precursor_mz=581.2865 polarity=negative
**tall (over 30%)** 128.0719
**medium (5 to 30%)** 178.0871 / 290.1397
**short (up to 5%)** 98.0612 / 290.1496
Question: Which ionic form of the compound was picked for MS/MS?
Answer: [2M-H]-
Question: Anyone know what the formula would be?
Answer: C16H21NO4
Question: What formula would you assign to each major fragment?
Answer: 290.1397 C16H20NO4-; 178.0871 C10H12NO2-; 128.0719 C6H10NO2-; 98.0612 C5H8NO-
Question: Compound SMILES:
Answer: Cc1ccccc1C(CC(=O)O)NC(=O)C1CCOCC1
Question: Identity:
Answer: 3-(2-methylphenyl)-3-[(oxan-4-yl)formamido]propanoic acid
Question: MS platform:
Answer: Bruker timsTOF Pro 2
Question: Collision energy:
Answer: 60 eV
Question: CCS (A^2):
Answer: 241.6
